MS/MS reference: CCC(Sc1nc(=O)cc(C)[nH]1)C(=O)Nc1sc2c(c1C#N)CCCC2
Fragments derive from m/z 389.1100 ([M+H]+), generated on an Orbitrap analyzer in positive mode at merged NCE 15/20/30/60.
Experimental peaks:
mass/charge | intensity | annotation
:-: | :-: | :-:
69.033 | 6 | C4H5O+
84.044 | 18 | C4H6NO+
124.075 | 24 | 
177.048 | 9 | C9H9N2S+
179.064 | 18 | C9H11N2S+
183.059 | 58 | C8H11N2OS+
211.054 | 100 | C9H11N2O2S+
247.090 | 40 | C13H15N2OS+
343.044 | 7 | C16H13N3O2S2+
344.052 | 47 | C16H14N3O2S2+
372.083 | 70 | C18H18N3O2S2+
389.110 | 25 | C18H21N4O2S2+
